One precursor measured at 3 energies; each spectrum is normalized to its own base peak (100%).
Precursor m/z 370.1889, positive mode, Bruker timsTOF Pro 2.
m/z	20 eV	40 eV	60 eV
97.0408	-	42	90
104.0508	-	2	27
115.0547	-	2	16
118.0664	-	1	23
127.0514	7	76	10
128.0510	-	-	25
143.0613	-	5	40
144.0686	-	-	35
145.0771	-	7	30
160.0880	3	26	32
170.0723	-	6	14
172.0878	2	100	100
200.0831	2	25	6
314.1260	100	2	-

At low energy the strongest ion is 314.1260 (C15H16N5O3+), but at high energy 172.0878 (C10H10N3+) outgrows it.
Question: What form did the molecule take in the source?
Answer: [M+H]+
Question: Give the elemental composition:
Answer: C19H23N5O3
Question: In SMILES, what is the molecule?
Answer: Cc1noc(COCC(=O)Nc2cc(-c3ccccc3)nn2C(C)(C)C)n1
